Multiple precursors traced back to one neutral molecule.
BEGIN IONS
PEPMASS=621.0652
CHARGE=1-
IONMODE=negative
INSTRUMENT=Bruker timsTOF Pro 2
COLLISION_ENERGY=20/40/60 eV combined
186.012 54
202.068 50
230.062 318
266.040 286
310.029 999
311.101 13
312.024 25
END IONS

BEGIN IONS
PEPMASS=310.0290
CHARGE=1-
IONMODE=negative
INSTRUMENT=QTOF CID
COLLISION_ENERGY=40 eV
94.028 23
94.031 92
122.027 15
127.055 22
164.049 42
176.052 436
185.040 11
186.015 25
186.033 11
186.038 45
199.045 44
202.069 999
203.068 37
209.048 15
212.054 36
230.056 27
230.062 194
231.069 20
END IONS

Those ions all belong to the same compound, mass 311.0362 from 621.0652 as [2M-H]-, 311.0363 from 310.0290 as [M-H]-.
{"formula": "C14H11ClFNO4", "fragments": "from the [M-H]- precursor, 230.062 C13H9FNO2-; 212.054 C13H7FNO-; 202.069 C12H9FNO-", "smiles": "Cc1cc(C(=O)NCc2ccc(C(=O)O)o2)c(Cl)cc1F"}
